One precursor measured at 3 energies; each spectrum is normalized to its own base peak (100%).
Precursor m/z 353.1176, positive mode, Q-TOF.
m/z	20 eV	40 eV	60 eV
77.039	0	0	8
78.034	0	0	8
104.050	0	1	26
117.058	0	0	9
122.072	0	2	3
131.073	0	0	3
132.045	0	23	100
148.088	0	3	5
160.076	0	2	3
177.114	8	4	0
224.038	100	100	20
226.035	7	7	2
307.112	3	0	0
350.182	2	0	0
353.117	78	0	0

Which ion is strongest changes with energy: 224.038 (C10H10NO3S+) at the low end, 132.045 (C8H6NO+) at the high end.
{"adduct": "[M+H]+", "fragments": "224.038 C10H10NO3S+, 132.045 C8H6NO+, 104.050 C7H6N+", "formula": "C16H20N2O5S", "smiles": "CC1(C(=O)O)CCN(C(=O)c2ccc(N3CCCS3(=O)=O)cc2)C1"}
